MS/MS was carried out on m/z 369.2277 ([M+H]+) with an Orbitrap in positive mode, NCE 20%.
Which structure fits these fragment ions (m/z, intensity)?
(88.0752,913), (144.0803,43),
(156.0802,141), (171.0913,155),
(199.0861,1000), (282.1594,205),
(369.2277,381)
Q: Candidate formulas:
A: C13H32N6O4S (-0.4 ppm), C21H36OS2 (-0.9 ppm), C11H26F2N10O2 (-1.1 ppm), C20H32O6 (+1.5 ppm), C21H28N4O2 (-2.2 ppm); 21 CHNOPSFCl formulas within 5 ppm
Q: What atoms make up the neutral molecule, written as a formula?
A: C21H28N4O2
Q: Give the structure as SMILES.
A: N(CC(c1ccc(C)cc1)N1CCOCC1)c1oc(C(C)(C)C)nc1C#N
